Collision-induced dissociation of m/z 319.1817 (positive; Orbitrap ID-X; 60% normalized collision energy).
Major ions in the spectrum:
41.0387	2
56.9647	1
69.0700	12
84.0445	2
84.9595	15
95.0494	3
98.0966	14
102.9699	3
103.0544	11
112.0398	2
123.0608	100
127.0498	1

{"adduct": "[M+H]+", "formula": "C18H23FN2O2", "groups": "amide; lactam; benzene ring; aryl fluoride", "smiles": "Cc1cccc(F)c1CNC(=O)C1CC(=O)N(C2CCCC2)C1"}
